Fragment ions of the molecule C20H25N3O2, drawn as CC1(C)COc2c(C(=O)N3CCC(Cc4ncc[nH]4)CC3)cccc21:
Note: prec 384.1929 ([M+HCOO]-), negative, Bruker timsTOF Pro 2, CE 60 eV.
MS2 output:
strong (>30%): 80.038 [C4H4N2-] 135.093 [C8H11N2-] 147.081 [C10H11O-] 147.093 [C9H11N2-]
medium (5-30%): 120.068 176.079 338.185 [C20H24N3O2-]
weak (<5%): 89.039 [C7H5-]
Collision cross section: 194.0
